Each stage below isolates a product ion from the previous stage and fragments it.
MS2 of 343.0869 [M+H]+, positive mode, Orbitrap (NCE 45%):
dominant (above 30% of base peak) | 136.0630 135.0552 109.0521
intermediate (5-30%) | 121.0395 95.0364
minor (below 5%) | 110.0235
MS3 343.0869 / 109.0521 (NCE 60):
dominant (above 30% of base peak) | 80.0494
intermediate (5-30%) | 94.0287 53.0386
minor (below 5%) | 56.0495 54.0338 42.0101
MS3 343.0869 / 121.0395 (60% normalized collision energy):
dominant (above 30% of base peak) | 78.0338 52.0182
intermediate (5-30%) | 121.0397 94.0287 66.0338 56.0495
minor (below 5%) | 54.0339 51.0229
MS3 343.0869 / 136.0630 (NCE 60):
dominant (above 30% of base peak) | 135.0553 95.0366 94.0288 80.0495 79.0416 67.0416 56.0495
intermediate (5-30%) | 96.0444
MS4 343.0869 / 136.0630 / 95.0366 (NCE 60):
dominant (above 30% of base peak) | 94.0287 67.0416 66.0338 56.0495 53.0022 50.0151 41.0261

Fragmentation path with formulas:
C16H15N4O3S+, minus C10H8N3O2S gives C6H7NO+
C16H15N4O3S+, minus C10H10N2O2S gives C6H5N2O+
C16H15N4O3S+, minus C9H7N2O2S gives C7H8N2O+, minus C2H3N gives C5H5NO+
- Predicted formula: C16H14N4O3S
- Identify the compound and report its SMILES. O=S(=O)(c1cnn(-c2ccccc2)c1)N1CCOc2ccncc21
